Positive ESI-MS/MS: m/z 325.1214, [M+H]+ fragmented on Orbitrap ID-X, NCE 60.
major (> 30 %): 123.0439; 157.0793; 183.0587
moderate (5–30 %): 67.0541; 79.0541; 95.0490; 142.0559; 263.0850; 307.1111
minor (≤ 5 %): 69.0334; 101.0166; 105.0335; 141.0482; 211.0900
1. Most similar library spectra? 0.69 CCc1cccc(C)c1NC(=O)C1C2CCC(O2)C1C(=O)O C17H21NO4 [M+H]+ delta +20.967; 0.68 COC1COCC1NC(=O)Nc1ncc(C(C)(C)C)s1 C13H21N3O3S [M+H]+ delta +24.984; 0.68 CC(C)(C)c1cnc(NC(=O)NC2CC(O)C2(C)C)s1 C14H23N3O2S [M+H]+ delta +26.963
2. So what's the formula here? C15H20N2O4S
3. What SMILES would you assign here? CC(C)(C)c1csc(NC(=O)C2C3CCC(O3)C2C(=O)O)n1
